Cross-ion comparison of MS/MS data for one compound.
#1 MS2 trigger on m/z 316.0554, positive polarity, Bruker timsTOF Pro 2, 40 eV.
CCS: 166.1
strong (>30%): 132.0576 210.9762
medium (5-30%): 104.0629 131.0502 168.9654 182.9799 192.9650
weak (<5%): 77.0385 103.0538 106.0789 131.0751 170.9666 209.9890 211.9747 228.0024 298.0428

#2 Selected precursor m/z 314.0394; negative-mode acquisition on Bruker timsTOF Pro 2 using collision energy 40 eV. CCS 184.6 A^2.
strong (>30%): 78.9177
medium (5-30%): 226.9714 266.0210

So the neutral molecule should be 315.0481 from 316.0554 as [M+H]+, 315.0467 from 314.0394 as [M-H]-.
{"formula": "C13H18BrNO3", "fragments": "from the [M+H]+ precursor, 210.9762 C9H8BrO+; 192.9650 C9H6Br+; 132.0576 C9H8O+; 131.0502 C9H7O+; 104.0629 C8H8+", "smiles": "c1cc(CC)c(C(=O)NC(C)(CO)CO)cc1Br"}
